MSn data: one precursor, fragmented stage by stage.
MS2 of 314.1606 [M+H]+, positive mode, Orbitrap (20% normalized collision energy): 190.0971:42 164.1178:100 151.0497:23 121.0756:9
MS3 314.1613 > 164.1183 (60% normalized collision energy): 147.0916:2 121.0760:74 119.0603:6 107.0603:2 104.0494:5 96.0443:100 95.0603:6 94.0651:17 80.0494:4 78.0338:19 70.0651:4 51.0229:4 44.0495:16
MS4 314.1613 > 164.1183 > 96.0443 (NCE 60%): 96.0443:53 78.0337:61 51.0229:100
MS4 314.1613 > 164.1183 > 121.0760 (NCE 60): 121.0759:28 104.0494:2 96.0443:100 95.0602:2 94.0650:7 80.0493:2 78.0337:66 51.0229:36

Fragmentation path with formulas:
C16H20N5O2+ -(C7H6N2O2)-> C9H14N3+ -(C2H5N)-> C7H9N2+
1. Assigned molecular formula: C16H19N5O2
2. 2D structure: c1(NC(=O)N2CCN(c3ccccn3)CC2)cccnc1OC
